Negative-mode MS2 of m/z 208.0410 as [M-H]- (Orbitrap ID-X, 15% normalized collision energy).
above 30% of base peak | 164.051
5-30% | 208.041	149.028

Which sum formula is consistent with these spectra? C10H8FNO3
Write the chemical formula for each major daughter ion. 164.051 C9H7FNO-, 149.028 C8H4FNO-
What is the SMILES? c1(C(=O)O)cc2c(OC)ccc(F)c2[nH]1
